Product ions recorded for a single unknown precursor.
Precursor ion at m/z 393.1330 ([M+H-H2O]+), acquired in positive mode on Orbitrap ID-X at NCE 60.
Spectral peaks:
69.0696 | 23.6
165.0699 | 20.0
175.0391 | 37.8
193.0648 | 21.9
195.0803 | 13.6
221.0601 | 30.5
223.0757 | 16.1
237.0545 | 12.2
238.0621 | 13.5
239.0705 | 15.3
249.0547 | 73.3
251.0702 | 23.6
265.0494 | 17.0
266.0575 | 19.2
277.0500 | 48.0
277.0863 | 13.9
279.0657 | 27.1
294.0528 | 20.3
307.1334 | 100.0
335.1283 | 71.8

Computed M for [M+H-H2O]+: 393.1330 + 17.0033 = 410.1363
Candidate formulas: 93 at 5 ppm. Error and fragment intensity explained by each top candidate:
C13H20F2N6O7 +0.3 ppm, 94%
C12H26F3N4O4PS -0.4 ppm, 100%
C23H22O7 -0.6 ppm, 100%
C14H24FN4O7P -0.9 ppm, 88%
C12H27FN2O10S -1.8 ppm, 91%
Candidate C23H22O7 preferred (-0.6 ppm, RDBE 13); candidates such as C12H26F3N4O4PS achieve the same coverage only with more heteroatom kinds.
MS2 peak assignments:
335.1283 C21H19O4+, loss of C2H2O2
307.1334 C20H19O3+, loss of C3H2O3
279.0657 C17H11O4+, loss of C6H10O2
277.0500 C17H9O4+, loss of C6H12O2
251.0702 C16H11O3+, loss of C7H10O3
249.0547 C16H9O3+, loss of C7H12O3
221.0601 C15H9O2+, loss of C8H12O4
175.0391 C10H7O3+, loss of C13H14O3
69.0696 C5H9+, loss of C18H12O6; prenyl cation
Biosynthesis-based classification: Shikimates and Phenylpropanoids / Isoflavonoids / Rotenoids
Known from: Millettia usaramensis
The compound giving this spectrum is Usararotenoid C, C23H22O7, SMILES COc1ccc2c(c1CC=C(C)C)OC1COc3cc4c(cc3C1(O)C2=O)OCO4.
